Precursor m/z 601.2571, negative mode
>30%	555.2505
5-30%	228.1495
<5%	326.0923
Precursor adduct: [M+HCOO]-. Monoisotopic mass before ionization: 556.2598. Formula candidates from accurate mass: C31H33FN6O3 (-1.7 ppm), C25H41ClN6O4S (-1.7 ppm), C16H40ClF2N10O5P (+2.1 ppm); 200 CHNOPSFCl formulas within 5 ppm. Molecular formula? C31H33FN6O3. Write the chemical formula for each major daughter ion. 555.2505 C31H32FN6O3-, 228.1495 C14H18N3-. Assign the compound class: Azoles / Pyrazoles. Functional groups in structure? alcohol; urea; benzene ring; pyrazole; aryl fluoride. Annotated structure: Cc1ccc(-n2nc(C(C)(C)C)cc2NC(=O)NCc2cc(F)ccc2Oc2ccc3c(cnn3CCO)c2)cc1. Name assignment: Pexmetinib. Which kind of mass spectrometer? Orbitrap ID-X. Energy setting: NCE 15%.
